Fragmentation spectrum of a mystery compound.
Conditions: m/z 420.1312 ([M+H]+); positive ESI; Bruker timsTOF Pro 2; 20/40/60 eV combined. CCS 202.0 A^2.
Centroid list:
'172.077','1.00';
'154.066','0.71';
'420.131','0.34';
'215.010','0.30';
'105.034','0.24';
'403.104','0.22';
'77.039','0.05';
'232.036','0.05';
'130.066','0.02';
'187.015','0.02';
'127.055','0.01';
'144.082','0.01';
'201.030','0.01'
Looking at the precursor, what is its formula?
C19H20F2N5O2S+
Main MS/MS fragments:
403.104 C19H17F2N4O2S+, 232.036 C8H8F2N3OS+, 215.010 C8H5F2N2OS+
m/z 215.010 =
C8H5F2N2OS+
Annotated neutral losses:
H3N (ammonia) to 403.104
Neutral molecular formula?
C19H19F2N5O2S
Resolved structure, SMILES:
Cn1nc(C(F)F)c2cc(C(=O)NC3CCN(c4ccccc4C(N)=O)C3)sc21
